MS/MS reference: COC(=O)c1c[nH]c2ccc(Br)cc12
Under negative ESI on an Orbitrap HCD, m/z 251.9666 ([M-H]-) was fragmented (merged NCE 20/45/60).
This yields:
+++ above 30% of base peak: [78.9185 251.9664]
++ 5-30%: [192.9529 219.9398]
